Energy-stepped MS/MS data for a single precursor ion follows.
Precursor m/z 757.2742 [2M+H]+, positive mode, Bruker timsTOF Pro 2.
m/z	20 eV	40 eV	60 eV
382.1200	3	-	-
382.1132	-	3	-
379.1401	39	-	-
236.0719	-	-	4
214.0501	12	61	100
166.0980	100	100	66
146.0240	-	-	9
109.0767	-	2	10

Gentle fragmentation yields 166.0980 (C8H12N3O+) as the main ion, while stronger fragmentation makes 214.0501 (C12H8NO3+) the main ion.
{"fragments": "379.1401 C20H19N4O4+; 214.0501 C12H8NO3+; 166.0980 C8H12N3O+; 109.0767 C6H9N2+", "formula": "C20H18N4O4", "name": "N-[2-({4-[(methylcarbamoyl)amino]phenyl}carbamoyl)phenyl]furan-2-carboxamide", "smiles": "CNC(=O)Nc1ccc(NC(=O)c2ccccc2NC(=O)c2ccco2)cc1"}
